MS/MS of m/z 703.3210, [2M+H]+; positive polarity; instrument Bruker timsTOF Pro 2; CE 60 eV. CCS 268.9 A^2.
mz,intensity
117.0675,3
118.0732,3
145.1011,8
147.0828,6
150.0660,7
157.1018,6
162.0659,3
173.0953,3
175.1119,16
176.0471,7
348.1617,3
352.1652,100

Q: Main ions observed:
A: 352.1652 C20H22N3O3+, 176.0471 C8H6N3O2+, 175.1119 C12H15O+, 173.0953 C12H13O+, 162.0659 C8H8N3O+, 157.1018 C12H13+, 150.0660 C7H8N3O+, 145.1011 C11H13+
Q: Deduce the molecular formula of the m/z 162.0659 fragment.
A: C8H8N3O+
Q: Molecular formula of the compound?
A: C20H21N3O3
Q: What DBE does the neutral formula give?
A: 12
Q: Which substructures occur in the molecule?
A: amide; benzene ring; pyridine
Q: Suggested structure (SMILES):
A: Cc1ccc(C2(C(=O)Nc3cnc4onc(C)c4c3)CCOCC2)cc1
